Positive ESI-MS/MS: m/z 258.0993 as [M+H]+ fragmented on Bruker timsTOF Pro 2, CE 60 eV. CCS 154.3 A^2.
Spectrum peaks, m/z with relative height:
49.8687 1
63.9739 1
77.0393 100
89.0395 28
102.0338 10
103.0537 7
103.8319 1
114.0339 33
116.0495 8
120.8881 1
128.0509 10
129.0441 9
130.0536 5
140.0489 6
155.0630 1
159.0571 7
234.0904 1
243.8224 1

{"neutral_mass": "257.0913", "precursor_ion": "C12H12N5O2+", "fragments": "77.0393 C6H5+", "diagnostic_ions": "77.0393 = phenyl", "formula": "C12H11N5O2", "rdbe": "10", "groups": "alcohol, benzene ring, pyrazole", "smiles": "O=c1c2cnn(-c3ccccc3)c2nnn1CCO", "name": "3-(2-hydroxyethyl)-7-phenyl-3H,4H,7H-pyrazolo[3,4-d][1,2,3]triazin-4-one"}
